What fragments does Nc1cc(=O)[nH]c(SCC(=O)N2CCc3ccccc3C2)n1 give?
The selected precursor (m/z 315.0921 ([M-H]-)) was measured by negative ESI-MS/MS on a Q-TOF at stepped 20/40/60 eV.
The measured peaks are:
65.999	12
72.976	8	C2HOS-
108.021	10	C4H2N3O-
110.036	12	C4H4N3O-
114.997	7
142.008	19	C4H4N3OS-
150.030	6
154.008	17	C5H4N3OS-
155.015	20
182.003	100	C6H4N3O2S-
241.110	8
315.093	51	C15H15N4O2S-
Ion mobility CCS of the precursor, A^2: 173.8
